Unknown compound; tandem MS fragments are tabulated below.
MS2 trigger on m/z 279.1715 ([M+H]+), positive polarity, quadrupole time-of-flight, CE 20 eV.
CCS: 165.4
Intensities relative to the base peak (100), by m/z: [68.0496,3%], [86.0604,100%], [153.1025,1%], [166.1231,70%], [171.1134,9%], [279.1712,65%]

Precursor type [M+H]+; M(neutral) = 279.1715 - 1.0073 = 278.1642 Da.
At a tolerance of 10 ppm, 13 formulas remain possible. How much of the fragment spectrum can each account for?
C8H22N8OS +1.8 ppm, 100%
C15H22N2O3 +4.2 ppm, 100%
C9H23N6O2P +8.0 ppm, 100%
C10H20F2N6O -8.8 ppm, 100%
C8H19FN8O2 +9.8 ppm, 100%
Candidate C15H22N2O3 preferred (+4.2 ppm, RDBE 6); candidates such as C8H22N8OS achieve the same coverage only with more heteroatom kinds.
Product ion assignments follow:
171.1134 C8H15N2O2+, loss of C7H8O
166.1231 C10H16NO+, loss of C5H7NO2
86.0604 C4H8NO+, loss of C11H15NO2
Fragment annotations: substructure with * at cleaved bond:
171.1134 *C(C)CNC(=O)C1CC(O)CN1
166.1231 *NCC(C)Oc1ccc(C)cc1
86.0604 *C1CC(O)CN1
Note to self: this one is Cc1ccc(OC(C)CNC(=O)C2CC(O)CN2)cc1, C15H22N2O3.
